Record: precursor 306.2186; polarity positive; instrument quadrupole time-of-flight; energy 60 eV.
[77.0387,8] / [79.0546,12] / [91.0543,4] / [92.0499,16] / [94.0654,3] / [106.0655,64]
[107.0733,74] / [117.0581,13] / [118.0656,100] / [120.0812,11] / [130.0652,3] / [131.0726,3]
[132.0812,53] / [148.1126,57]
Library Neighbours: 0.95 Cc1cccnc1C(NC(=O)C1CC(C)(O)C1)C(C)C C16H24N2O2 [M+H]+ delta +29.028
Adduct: [M+H]+
Candidate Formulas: C10H27N9S (+1.0 ppm), C17H27N3O2 (+3.3 ppm), C22H27N (-9.9 ppm); 10 CHNOPSFCl formulas within 10 ppm
Formula: C17H27N3O2
Precursor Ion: C17H28N3O2+
Fragments: 148.1126 C10H14N+, 132.0812 C9H10N+, 120.0812 C8H10N+, 118.0656 C8H8N+, 117.0581 C8H7N+, 107.0733 C7H9N+, 106.0655 C7H8N+, 92.0499 C6H6N+
Groups: amide, secondary amine, pyridine
Smiles: Cc1cccnc1C(NCC(=O)NC1CCOCC1)C(C)C
